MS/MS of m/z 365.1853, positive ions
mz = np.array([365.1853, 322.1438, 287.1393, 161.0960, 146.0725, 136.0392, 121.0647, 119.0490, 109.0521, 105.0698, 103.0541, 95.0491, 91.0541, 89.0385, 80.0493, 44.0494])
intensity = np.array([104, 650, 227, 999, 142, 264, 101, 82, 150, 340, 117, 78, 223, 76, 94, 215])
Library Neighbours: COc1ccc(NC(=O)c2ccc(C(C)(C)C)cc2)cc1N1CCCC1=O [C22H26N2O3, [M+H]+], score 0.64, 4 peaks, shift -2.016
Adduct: [M+H]+
Candidate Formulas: C10H24F4N8S (-0.1 ppm), C22H24N2O3 (-1.8 ppm), C15H24N8OS (-3.7 ppm), C12H25ClF4N6 (+4.1 ppm), C15H29N2O6P (+4.7 ppm); 31 CHNOPSFCl formulas within 5 ppm
Formula: C22H24N2O3
Smiles: O=C(NCC1(c2ccccc2OC)CC1)C1CN(C)C(=O)c2ccccc21
Instrument: Orbitrap ID-X, MSn scans merged into one pseudo-MS2
Collision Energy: stepped or merged NCE 15/20/30/40/60
